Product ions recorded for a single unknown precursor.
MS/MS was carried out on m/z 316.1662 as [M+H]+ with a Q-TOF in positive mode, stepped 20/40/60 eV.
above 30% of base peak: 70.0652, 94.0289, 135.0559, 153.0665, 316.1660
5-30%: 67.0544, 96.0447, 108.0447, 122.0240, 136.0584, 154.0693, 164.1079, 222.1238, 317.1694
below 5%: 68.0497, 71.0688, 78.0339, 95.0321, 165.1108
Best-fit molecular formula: C17H21N3O3
Which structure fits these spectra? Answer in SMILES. CNC(=O)c1cc(OC2CCN(C(=O)C3CC=CC3)C2)ccn1
